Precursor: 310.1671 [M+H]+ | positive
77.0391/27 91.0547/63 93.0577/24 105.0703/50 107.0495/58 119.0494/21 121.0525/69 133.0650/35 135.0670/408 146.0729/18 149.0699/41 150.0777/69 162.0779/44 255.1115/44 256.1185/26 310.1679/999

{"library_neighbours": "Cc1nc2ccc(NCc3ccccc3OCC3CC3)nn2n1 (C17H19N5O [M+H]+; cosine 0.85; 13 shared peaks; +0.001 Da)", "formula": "C17H19N5O", "precursor_ion": "C17H20N5O+", "smiles": "n1nc(C)n2nc(NCc3ccccc3OCC3CC3)ccc12", "name": "N-{[2-(cyclopropylmethoxy)phenyl]methyl}-3-methyl-[1,2,4]triazolo[4,3-b]pyridazin-6-amine", "instrument": "Bruker timsTOF Pro 2", "collision_energy": "stepped 20/40/60 eV", "ccs": "178.6"}
